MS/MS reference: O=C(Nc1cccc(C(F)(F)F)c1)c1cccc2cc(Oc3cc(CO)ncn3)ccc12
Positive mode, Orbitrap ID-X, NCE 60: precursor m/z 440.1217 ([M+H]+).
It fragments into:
> 30 %: 234.0794 / 262.0746 / 207.0684 / 279.0781 / 100.0392 / 168.0257 / 251.0822 / 233.0717 / 82.0286
5–30 %: 206.0843 / 234.0554 / 206.0606 / 154.0414 / 179.0733 / 55.0177 / 160.0370 / 171.0442 / 205.0765 / 180.0811 / 83.0126
